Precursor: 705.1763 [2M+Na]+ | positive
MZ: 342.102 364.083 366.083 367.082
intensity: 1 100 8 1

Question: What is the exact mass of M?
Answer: 341.0933
Question: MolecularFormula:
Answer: C15H19NO6S
Question: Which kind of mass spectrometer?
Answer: Bruker timsTOF Pro 2
Question: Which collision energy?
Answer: 40 eV
Question: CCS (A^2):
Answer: 250.9
